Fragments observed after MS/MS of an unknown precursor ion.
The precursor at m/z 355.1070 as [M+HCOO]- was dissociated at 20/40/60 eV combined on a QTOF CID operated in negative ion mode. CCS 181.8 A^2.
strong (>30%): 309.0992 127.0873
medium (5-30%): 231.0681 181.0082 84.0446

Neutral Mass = 310.1084
Precursor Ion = C16H20ClN2O5-
Fragments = 309.0992 C15H18ClN2O3-, 231.0681 C13H12ClN2-, 127.0873 C6H11N2O-, 84.0446 C4H6NO-
Neutral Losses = CH2O2 (formic acid from the adduct) to 309.0992
Formula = C15H19ClN2O3
Rdbe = 7
Groups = amide, methoxy, benzene ring, pyrrolidine, aryl chloride
Name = (3S,4S)-1-[2-(5-chloro-2-methoxyphenyl)acetyl]-4-methylpyrrolidine-3-carboxamide
Smiles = COc1ccc(Cl)cc1CC(=O)N1CC(C)C(C(N)=O)C1
